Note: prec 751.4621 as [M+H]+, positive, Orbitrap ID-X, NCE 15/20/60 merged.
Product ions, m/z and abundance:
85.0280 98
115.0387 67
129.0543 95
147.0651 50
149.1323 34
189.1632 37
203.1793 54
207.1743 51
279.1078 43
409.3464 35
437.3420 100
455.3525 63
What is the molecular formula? C41H66O12. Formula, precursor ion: C41H67O12+. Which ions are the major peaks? 437.3420 C30H45O2+; 129.0543 C6H9O3+; 85.0280 C4H5O2+. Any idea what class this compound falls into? Prenol lipids / Triterpenoids. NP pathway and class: Terpenoids > Triterpenoids. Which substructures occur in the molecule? carboxylic acid; alcohol; glycoside. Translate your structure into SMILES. CC1OC(OC2C(OC3CCC4(C)C(CCC5(C)C4CC=C4C6CC(C)(C)CCC6(C(=O)O)CCC45C)C3(C)CO)OCC(O)C2O)C(O)C(O)C1O. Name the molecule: alpha-Hederin.
